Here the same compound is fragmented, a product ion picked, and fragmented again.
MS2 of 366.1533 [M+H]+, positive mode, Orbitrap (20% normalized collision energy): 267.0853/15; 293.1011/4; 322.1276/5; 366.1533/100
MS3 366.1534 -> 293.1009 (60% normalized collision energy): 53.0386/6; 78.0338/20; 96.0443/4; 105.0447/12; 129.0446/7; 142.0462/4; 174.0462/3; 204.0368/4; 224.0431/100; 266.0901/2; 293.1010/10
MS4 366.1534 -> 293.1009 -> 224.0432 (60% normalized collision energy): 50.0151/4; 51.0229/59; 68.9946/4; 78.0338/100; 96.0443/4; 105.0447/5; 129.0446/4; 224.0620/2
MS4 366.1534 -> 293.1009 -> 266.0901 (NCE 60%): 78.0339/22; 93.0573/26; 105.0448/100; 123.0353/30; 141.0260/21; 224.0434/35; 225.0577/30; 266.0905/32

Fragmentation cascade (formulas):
C17H19F3N5O+ -(C3H7NO)-> C14H12F3N4+ -(C4H7N)-> C10H5F3N3+
C17H19F3N5O+ -(C3H7NO)-> C14H12F3N4+ -(CHN)-> C13H11F3N3+
1. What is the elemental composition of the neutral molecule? C17H18F3N5O
2. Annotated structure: FC(F)(F)c1cc(N2CCN(C3COC3)CC2)nc(-c2cccnc2)n1
